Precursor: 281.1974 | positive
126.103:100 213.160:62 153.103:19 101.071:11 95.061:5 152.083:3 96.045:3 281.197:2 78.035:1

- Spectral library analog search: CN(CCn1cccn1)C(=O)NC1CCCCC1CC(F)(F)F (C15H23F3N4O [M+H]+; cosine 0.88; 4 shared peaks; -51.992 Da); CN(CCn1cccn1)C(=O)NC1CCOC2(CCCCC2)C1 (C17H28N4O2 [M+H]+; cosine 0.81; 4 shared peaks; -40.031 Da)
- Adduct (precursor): [M+H]+
- Formulas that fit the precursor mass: C14H24N4O2 (+0.7 ppm), C12H29N2O3P (-5.2 ppm), C13H28O6 (+5.5 ppm); 7 CHNOPSFCl formulas within 10 ppm
- Candidate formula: C14H24N4O2
- Please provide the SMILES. C(C)(C)OC1CC(NC(=O)N(C)CCn2cccn2)C1
- Which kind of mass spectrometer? Bruker timsTOF Pro 2
- CE: 20/40/60 eV combined
- CCS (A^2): 170.7
